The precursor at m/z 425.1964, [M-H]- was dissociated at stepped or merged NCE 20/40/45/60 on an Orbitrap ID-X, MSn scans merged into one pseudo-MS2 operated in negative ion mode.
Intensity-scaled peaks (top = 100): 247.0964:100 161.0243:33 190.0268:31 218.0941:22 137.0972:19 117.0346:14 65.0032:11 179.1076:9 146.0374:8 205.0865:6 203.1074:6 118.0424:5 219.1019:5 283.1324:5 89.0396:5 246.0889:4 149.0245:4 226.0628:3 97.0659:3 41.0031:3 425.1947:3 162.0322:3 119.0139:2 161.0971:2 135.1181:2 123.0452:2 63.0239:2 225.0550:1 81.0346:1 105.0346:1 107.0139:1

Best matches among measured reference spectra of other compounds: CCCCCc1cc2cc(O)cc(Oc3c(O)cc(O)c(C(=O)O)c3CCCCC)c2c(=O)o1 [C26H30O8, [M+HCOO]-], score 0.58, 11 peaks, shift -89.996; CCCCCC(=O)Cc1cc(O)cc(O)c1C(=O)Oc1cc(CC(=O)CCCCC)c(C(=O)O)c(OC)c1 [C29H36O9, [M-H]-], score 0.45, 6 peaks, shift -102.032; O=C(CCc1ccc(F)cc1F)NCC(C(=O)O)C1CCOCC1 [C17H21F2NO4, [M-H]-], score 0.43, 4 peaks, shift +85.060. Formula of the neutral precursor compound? C25H30O6. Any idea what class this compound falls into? Isocoumarins and derivatives. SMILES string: CCCCCc1cc2cc(O)cc(Oc3c(O)cc(O)cc3CCCCC)c2c(=O)o1.
